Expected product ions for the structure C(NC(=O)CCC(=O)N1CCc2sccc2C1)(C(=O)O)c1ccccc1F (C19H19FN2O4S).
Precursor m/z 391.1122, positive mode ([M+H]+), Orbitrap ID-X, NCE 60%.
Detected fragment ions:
major, above 30% of base peak | 123.026 [C7H7S+]
moderate, 5-30% | 84.044 [C4H6NO+] 124.055 [C7H7FN+] 125.039 [C7H6FO+]
minor, below 5% | 44.979 79.054 [C6H7+] 97.044 [C6H6F+] 100.039 [C4H6NO2+] 111.026 [C6H7S+] 140.053 [C7H10NS+] 166.032 [C8H8NOS+] 194.063 [C10H12NOS+] 222.058 [C11H12NO2S+]
